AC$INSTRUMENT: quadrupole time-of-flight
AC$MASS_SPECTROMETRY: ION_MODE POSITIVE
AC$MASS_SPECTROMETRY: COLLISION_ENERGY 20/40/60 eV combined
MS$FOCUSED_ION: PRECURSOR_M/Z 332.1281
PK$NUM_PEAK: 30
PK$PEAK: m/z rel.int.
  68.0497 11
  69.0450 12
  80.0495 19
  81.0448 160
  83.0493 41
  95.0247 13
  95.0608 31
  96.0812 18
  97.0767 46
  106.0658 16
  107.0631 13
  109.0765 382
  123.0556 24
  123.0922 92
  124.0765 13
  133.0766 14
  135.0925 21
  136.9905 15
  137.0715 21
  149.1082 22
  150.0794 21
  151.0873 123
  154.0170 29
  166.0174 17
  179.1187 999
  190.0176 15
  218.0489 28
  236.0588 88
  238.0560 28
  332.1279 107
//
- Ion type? [M+H]+
- Molecular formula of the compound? C16H18ClN5O
- Write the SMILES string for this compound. c1(C#N)cnc(NC2CCCOC2c2cnn(CC)c2)c(Cl)c1
